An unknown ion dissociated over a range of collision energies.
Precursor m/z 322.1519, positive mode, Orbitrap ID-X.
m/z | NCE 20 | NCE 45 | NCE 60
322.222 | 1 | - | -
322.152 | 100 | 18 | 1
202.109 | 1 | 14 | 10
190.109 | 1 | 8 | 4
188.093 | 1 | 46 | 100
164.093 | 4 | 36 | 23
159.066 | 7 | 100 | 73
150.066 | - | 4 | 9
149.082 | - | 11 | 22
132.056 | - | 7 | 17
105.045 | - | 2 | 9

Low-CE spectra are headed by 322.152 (C15H16N9+); high-CE spectra are headed by 188.093 (C9H10N5+).
{"adduct": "[M+H]+", "fragments": "202.109 C10H12N5+; 188.093 C9H10N5+; 164.093 C7H10N5+; 159.066 C8H7N4+; 149.082 C7H9N4+; 132.056 C7H6N3+", "formula": "C15H15N9", "smiles": "CN(c1ncnc2c1ncn2C)C1CN(c2nccnc2C#N)C1"}
